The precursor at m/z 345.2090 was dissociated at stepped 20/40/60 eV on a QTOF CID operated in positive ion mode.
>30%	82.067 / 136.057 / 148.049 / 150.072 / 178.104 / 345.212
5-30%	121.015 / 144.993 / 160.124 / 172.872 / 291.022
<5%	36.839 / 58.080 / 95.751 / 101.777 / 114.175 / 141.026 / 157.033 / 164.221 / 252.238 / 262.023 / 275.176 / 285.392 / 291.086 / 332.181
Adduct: [M+H]+
Formula: C19H25FN4O
Smiles: Cc1nn(C)c(C)c1CC(=O)NC1CCCN(c2cccc(F)c2)C1
